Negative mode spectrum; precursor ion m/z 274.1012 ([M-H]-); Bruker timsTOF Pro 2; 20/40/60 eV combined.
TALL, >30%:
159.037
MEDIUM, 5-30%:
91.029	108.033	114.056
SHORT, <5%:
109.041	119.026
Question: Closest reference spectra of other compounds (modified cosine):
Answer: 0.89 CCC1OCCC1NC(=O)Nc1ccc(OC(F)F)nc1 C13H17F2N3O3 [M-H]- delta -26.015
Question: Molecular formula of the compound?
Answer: C11H15F2N3O3
Question: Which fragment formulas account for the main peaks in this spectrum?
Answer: 159.037 C6H5F2N2O-; 114.056 C5H8NO2-; 108.033 C5H4N2O-
Question: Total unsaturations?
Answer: 5
Question: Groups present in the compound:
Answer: alcohol; urea; pyridine
Question: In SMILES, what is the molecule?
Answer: CC(C)(CO)NC(=O)Nc1ccc(OC(F)F)nc1
